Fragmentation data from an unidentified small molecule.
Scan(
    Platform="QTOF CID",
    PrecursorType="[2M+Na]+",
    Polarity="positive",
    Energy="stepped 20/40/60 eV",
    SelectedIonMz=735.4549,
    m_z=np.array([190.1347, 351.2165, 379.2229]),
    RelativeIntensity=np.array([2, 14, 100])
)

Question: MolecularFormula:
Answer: C19H28N6O
Question: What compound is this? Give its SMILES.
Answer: Cc1c(C(=O)N2CC3(CCCCC3)C2C(C)C)nnn1-c1ccn(C)n1
